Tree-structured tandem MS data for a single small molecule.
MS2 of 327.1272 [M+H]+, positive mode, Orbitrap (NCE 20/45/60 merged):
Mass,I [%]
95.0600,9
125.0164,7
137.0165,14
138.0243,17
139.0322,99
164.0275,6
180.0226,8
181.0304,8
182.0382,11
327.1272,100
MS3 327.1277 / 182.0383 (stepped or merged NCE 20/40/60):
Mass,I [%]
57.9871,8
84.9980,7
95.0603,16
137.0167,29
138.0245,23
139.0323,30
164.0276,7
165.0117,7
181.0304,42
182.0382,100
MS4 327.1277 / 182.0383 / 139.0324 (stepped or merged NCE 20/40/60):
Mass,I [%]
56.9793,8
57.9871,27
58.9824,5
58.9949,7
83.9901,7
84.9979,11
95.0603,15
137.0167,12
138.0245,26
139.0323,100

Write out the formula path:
C17H19N4OS+, minus C10H11N gives C7H8N3OS+, minus CHNO gives C6H7N2S+
{"formula": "C17H18N4OS", "smiles": "Cc1nc2sccn2c1C(=O)NN=Cc1ccc(C(C)C)cc1"}
